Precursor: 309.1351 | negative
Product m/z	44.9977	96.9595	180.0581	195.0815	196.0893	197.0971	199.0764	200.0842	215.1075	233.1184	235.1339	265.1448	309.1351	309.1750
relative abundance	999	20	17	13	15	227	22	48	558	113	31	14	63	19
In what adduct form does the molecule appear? [M+HCOO]-
Predicted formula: C15H20O4
Precursor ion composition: C16H21O6-
What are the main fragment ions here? 235.1339 C14H19O3-; 233.1184 C14H17O3-; 215.1075 C14H15O2-; 200.0842 C13H12O2-; 197.0971 C14H13O-
Which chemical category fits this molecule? Lipids and lipid-like molecules > Prenol lipids
Which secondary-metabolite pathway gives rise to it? Terpenoids > Sesquiterpenoids
Structure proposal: C12(CC1)C(C)=C1C(=CC(C)(CO)C1O)C(=O)C2(C)O
Which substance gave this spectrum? (3S,6S,7R)-illudin S
MS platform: Orbitrap ID-X, MSn scans merged into one pseudo-MS2
Collision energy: NCE 15/20/40/60 merged
